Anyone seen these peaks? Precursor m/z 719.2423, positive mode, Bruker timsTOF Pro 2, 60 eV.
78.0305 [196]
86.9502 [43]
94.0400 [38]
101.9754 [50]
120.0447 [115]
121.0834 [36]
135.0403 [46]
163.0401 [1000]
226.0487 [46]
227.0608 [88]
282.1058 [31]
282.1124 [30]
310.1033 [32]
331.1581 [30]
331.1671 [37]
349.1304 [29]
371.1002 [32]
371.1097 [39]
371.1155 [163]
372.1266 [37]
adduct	[2M+Na]+
neutral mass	348.1256
formula	C16H20N4O3S
precursor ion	C32H40N8NaO6S2+
fragments	94.0400 C4H4N3+; 86.9502 NaO2S+
smiles	CC(C)S(=O)(=O)CC(=O)N1CC(n2cc(-c3ccccc3)nn2)C1
